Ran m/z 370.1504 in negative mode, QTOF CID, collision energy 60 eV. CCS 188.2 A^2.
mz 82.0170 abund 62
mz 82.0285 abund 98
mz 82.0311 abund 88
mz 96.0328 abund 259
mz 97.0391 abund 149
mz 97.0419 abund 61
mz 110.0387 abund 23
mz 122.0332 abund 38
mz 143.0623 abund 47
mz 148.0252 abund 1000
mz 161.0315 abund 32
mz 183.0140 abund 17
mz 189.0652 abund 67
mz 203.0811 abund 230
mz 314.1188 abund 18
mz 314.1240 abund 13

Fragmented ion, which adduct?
[M-H]-
Candidate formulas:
C13H30ClN5OS2 (-1.0 ppm), C16H20F3N5O2 (+2.1 ppm), C10H23ClFN9O3 (-5.3 ppm); 72 CHNOPSFCl formulas within 10 ppm
Best-fit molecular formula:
C16H20F3N5O2
Connectivity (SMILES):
n1oc(C)cc1NC(=O)CN(C)CC1CCc2nc(C(F)(F)F)cn2C1
